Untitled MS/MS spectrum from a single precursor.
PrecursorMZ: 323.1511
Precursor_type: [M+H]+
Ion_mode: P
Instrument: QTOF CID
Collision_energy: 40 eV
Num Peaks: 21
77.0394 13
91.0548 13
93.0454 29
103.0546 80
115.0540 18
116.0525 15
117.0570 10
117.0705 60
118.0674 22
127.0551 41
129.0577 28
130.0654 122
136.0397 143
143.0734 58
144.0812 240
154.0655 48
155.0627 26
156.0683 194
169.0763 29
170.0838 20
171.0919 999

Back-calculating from [M+H]+, 323.1511 - 1.0073 yields a neutral mass of 322.1438 Da.
Candidate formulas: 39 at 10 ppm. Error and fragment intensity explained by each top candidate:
C11H18N10S +0.5 ppm, 98%
C15H19FN4O3 -0.9 ppm, 98%
C18H18N4O2 +2.6 ppm, 97%
C13H19ClN8 +5.3 ppm, 98%
No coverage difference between C18H18N4O2 and C11H18N10S was observed; formula = C18H18N4O2 (+2.6 ppm, RDBE 12).
Sub-formulas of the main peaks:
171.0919 C11H11N2+, loss of C7H8N2O2
156.0683 C10H8N2+, loss of C8H11N2O2
154.0655 C11H8N+, loss of C7H11N3O2
136.0397 C7H6NO2+, loss of C11H13N3
130.0654 C9H8N+, loss of C9H11N3O2
103.0546 C8H7+, loss of C10H12N4O2
Fragment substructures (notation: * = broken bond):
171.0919 *C(C)c1cccc(-n2cccn2)c1
156.0683 *C(*)c1cccc(-n2cccn2)c1
136.0397 *C(=O)c1cc(C2CC2)on1
103.0546 *c1cccc(C(*)C)c1
Candidate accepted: CC(NC(=O)c1cc(C2CC2)on1)c1cccc(-n2cccn2)c1, C18H18N4O2.
